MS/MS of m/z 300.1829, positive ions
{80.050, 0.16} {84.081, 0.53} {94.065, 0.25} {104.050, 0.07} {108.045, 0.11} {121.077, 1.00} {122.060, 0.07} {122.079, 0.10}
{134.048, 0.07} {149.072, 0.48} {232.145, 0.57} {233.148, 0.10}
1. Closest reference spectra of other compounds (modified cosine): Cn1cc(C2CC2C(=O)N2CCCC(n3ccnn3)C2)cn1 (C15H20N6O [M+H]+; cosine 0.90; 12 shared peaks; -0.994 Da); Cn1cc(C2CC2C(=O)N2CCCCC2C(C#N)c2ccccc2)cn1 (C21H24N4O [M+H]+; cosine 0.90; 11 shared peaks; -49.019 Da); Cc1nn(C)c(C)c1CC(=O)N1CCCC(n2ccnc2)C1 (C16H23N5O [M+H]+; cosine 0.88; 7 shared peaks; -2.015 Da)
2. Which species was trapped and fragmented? [M+H]+
3. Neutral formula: C16H21N5O
4. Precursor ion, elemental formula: C16H22N5O+
5. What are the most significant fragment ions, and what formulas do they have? 232.145 C13H18N3O+; 149.072 C8H9N2O+; 122.060 C7H8NO+; 121.077 C7H9N2+; 108.045 C6H6NO+; 94.065 C6H8N+; 84.081 C5H10N+; 80.050 C5H6N+
6. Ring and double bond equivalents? 9
7. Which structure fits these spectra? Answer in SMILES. Cn1cc(C2CC2C(=O)N2CCCC2Cn2cccn2)cn1
8. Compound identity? 1-methyl-4-(2-{2-[(1H-pyrazol-1-yl)methyl]pyrrolidine-1-carbonyl}cyclopropyl)-1H-pyrazole
9. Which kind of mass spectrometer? Bruker timsTOF Pro 2
10. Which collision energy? 40 eV
11. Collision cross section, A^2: 176.9
